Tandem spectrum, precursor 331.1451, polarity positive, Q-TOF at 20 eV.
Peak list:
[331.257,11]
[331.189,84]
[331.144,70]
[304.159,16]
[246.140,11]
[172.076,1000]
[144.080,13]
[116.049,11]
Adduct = [M+H-NH3]+
Formula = C21H21N3O2
Fragments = 172.076 C11H10NO+
Smiles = CCn1cc(C(=O)N2Cc3ccccc3CC2C(N)=O)c2ccccc21
Name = 2-(1-ethyl-1H-indole-3-carbonyl)-1,2,3,4-tetrahydroisoquinoline-3-carboxamide
